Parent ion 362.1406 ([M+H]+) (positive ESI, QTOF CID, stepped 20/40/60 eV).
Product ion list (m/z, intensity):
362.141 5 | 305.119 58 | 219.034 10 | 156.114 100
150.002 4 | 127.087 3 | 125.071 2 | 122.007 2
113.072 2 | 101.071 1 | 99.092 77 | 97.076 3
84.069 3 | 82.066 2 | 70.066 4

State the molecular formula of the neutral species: C15H19N7O2S
2D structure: CNC(=O)N1CCN(Cc2nnc3n(C)c(=O)c4sccc4n23)CC1
